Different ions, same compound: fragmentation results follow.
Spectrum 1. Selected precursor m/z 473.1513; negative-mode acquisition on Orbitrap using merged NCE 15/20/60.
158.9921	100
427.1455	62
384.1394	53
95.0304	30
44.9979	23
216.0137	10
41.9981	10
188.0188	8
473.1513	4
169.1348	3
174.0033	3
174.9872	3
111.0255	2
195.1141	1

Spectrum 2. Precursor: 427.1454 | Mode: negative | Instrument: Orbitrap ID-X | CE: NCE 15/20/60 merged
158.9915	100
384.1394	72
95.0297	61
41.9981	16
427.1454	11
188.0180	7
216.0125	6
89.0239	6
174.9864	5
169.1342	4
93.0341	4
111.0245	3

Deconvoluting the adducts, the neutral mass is 428.1531 from 473.1513 as [M+HCOO]-, 428.1527 from 427.1454 as [M-H]-.
FORMULA	C18H25FN4O5S
FRAGMENTS	from the [M-H]- precursor, 384.1394 C17H23FN3O4S-, 169.1342 C9H17N2O-, 95.0297 C6H4F-, 93.0341 C6H5O-, 41.9981 CNO-
SMILES	NC(=O)N1CCCC(CNC(=O)C2CC(O)CN2S(=O)(=O)c2ccc(F)cc2)C1
